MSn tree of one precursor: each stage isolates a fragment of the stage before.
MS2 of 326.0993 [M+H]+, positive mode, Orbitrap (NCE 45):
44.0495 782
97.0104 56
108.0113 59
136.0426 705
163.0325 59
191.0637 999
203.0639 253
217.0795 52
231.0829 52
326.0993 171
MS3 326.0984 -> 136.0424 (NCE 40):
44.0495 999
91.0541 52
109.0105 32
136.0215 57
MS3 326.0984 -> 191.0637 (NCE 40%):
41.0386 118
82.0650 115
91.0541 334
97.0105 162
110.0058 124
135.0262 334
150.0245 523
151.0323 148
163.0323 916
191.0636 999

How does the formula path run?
C14H20N3O2S2+ -(C10H10N2S)-> C4H10NO2S+
C14H20N3O2S2+ -(C4H9NO2S)-> C10H11N2S+
Q: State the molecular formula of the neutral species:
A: C14H19N3O2S2
Q: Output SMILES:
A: c1(C2CC2)cc(-c2ccsc2)nn1CCNS(=O)(=O)CC
